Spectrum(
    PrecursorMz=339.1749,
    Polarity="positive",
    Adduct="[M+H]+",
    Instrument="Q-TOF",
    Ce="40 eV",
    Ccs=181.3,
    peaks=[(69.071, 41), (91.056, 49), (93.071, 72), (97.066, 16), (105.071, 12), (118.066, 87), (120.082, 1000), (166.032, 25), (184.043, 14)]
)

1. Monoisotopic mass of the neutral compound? 338.1664
2. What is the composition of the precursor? C17H27N2O3S+
3. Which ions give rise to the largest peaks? 120.082 C8H10N+, 118.066 C8H8N+, 93.071 C7H9+
4. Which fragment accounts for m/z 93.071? C7H9+
5. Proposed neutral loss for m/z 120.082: C9H17NO3S
6. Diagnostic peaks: 91.056 = benzyl/tropylium
7. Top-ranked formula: C17H26N2O3S
8. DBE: 6
9. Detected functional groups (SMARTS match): amide, sulfonamide, benzene ring
10. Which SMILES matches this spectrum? CC(C)NS(=O)(=O)Cc1ccccc1CNC(=O)C1CCCC1
